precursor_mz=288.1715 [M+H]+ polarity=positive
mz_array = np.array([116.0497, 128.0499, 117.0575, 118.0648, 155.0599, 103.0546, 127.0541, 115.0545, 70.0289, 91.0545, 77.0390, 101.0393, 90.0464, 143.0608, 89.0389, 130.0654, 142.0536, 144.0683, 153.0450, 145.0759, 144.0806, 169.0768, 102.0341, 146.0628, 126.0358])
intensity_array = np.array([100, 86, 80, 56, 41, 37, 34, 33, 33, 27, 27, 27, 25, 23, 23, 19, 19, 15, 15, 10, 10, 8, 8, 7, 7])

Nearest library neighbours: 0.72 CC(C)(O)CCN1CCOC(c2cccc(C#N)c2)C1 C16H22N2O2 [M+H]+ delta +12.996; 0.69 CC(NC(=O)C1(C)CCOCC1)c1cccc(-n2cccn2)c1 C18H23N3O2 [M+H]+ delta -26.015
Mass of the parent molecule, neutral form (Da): 287.1634
Provide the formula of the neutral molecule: C16H21N3O2
Any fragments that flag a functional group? 91.0545 = benzyl/tropylium, 77.0390 = phenyl
Putative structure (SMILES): CC(C)N(C)C(=O)N1CCOC(c2cccc(C#N)c2)C1
Instrument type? Bruker timsTOF Pro 2
Collision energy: 60 eV
Collision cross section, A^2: 171.4
